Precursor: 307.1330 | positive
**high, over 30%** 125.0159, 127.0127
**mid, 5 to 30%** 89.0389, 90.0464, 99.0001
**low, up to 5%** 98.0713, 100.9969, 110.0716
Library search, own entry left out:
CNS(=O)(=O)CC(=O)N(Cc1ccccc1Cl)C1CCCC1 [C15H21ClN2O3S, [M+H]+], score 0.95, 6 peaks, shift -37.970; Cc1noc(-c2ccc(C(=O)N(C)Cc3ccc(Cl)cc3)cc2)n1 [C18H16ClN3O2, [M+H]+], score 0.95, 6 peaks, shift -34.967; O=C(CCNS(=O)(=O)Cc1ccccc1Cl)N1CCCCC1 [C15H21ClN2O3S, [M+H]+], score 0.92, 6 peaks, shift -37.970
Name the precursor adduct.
[M+H]+
Provide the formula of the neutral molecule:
C15H19ClN4O
Which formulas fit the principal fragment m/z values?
125.0159 C7H6Cl+, 90.0464 C7H6+, 89.0389 C7H5+
Which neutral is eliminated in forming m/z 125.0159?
C8H14N4O
Diagnostic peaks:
125.0159 = chlorobenzyl
Structure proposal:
CCN(CC(=O)Nc1ccn(C)n1)Cc1ccc(Cl)cc1
MS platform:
Bruker timsTOF Pro 2
CE:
60 eV
CCS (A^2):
172.5
